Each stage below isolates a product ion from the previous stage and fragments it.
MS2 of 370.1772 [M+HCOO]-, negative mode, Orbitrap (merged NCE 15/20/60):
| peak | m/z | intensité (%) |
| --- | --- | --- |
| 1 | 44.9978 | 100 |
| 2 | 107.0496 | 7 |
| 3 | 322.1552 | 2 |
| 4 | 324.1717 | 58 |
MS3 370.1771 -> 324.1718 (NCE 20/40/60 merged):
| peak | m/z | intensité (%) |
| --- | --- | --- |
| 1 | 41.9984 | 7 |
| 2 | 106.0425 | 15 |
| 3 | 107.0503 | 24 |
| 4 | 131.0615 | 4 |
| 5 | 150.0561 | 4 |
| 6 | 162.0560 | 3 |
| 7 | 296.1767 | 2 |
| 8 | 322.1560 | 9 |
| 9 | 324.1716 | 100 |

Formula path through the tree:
C20H24N3O4- -(CH2O2)-> C19H22N3O2-
1. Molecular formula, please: C19H23N3O2
2. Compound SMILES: Cc1ccc(O)cc1C(=O)N1CCCC2c3ncn(C)c3CCC21
